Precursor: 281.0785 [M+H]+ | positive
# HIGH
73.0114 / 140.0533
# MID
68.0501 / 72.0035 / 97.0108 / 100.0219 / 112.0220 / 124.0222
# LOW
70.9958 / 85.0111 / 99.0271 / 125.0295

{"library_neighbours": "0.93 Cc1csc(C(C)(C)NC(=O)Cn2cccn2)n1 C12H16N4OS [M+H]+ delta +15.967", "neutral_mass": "280.0704", "formula": "C13H16N2OS2", "smiles": "Cc1csc(C(C)(C)NC(=O)Cc2cccs2)n1", "instrument": "Bruker timsTOF Pro 2", "collision_energy": "60 eV", "ccs": "161.7"}
